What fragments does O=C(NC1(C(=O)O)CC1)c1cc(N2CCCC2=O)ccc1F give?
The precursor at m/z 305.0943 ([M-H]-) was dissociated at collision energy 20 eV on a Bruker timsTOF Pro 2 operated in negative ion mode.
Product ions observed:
305.094[100%]
178.067[70%]
241.098[19%]
285.086[16%]
232.065[14%]
261.108[5%]
201.067[5%]
201.063[3%]
158.060[3%]
185.071[3%]
CCS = 177.4
